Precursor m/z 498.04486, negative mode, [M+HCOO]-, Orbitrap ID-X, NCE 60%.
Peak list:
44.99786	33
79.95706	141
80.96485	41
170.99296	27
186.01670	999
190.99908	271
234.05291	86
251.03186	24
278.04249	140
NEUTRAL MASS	453.0469
PRECURSOR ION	C19H14F6NO6S-
FRAGMENTS	234.05291 C13H7F3N-, 190.99908 C4H6F3O3S-, 186.01670 C8H3F3NO-, 80.96485 HO3S-, 79.95706 O3S-
DIAGNOSTIC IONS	79.95706 = SO3 radical anion
FORMULA	C18H13F6NO4S
RDBE	10
CLASS	Benzenoids > Benzene and substituted derivatives > Diphenylethers
GROUPS	nitrile, benzene ring, trifluoromethyl
SMILES	N#Cc1c(Oc2cccc(OS(=O)(=O)CCCC(F)(F)F)c2)cccc1C(F)(F)F
NAME	BAY 59-3074
